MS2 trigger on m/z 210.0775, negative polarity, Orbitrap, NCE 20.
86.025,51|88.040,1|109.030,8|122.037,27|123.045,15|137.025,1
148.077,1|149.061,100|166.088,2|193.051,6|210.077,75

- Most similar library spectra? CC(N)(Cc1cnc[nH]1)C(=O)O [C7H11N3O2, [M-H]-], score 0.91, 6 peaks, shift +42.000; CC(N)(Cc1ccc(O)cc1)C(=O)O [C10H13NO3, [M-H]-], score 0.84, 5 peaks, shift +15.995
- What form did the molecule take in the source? [M-H]-
- Mass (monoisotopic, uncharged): 211.0845
- MolecularFormula: C10H13NO4
- Substructures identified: carboxylic acid, phenol, primary amine, benzene ring
- Putative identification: methyldopa
- Structure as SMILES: CC(N)(Cc1ccc(O)c(O)c1)C(=O)O
